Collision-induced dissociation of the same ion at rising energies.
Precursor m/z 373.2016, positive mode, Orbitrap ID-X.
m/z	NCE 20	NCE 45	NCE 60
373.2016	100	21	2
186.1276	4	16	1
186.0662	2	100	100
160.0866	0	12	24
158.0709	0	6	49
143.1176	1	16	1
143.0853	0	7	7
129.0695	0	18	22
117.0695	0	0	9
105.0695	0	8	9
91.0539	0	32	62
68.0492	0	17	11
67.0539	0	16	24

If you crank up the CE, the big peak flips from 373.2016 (C23H25N4O+) to 186.0662 (C10H8N3O+).
ADDUCT	[M+H]+
FRAGMENTS	186.1276 C13H16N+; 186.0662 C10H8N3O+; 160.0866 C9H10N3+; 158.0709 C9H8N3+; 129.0695 C10H9+; 91.0539 C7H7+; 68.0492 C4H6N+; 67.0539 C5H7+
FORMULA	C23H24N4O
SMILES	Cc1nc(-c2ccc(C(=O)N3C4CCC3CC(c3ccccc3)C4)cc2)n[nH]1
